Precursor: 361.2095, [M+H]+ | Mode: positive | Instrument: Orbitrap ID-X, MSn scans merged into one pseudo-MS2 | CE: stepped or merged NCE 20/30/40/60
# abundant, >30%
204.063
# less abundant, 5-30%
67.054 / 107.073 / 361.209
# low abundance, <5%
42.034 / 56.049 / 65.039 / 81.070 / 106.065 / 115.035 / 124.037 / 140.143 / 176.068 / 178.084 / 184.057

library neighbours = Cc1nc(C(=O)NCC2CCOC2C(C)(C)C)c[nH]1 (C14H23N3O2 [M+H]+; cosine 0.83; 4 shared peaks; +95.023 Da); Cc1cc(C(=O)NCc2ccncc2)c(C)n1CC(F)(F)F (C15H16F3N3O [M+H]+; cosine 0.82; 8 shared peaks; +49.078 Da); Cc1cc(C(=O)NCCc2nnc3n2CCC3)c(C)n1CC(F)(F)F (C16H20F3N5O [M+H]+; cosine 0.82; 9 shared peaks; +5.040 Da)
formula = C18H27F3N2O2
fragments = 204.063 C9H9F3NO+, 107.073 C7H9N+, 67.054 C5H7+
smiles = Cc1cc(C(=O)NC(CCO)C2CCCCC2)c(C)n1CC(F)(F)F
